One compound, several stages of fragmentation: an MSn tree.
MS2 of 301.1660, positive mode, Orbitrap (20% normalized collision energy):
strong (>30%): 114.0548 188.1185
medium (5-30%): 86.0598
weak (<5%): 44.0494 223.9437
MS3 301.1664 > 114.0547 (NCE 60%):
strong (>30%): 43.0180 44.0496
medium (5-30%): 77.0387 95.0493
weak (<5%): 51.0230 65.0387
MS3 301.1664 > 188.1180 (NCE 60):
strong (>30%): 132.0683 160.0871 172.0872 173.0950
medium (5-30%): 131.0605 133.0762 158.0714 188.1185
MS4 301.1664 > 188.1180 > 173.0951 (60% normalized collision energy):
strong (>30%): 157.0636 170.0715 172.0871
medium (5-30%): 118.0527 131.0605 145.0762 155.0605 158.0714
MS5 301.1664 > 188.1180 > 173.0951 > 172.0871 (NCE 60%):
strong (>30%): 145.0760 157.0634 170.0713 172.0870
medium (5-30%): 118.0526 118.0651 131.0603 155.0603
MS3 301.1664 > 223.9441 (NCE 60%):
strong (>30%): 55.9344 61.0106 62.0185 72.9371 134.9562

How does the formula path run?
C16H21N4O2+ -(C11H13N3)-> C5H8NO2+
C16H21N4O2+ -(C5H7NO2)-> C11H14N3+ -(CH3)-> C10H11N3+ -(H)-> C10H10N3+
ADDUCT	[M+H]+
FORMULA	C16H20N4O2
SMILES	CC(=O)N(C)CC(=O)N1CCCc2c1ccc1c2ncn1C
